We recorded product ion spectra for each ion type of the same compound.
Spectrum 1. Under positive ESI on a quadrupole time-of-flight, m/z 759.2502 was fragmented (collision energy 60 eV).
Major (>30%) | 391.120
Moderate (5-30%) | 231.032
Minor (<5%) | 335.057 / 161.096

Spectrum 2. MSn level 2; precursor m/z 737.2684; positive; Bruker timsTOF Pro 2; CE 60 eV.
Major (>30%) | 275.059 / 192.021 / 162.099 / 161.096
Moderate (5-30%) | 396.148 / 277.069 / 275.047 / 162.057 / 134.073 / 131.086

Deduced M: 368.1305 from 759.2502 as [2M+Na]+; 368.1306 from 737.2684 as [2M+H]+.
Which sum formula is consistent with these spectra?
C19H20N4O2S
Major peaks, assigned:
from the [2M+Na]+ precursor, 391.120 C19H20N4NaO2S+; 231.032 C8H8N4NaOS+
Canonical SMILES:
c1c(-c2nc(C(=O)NC3CC(C)(C)Oc4ccccc43)cs2)cnn1C
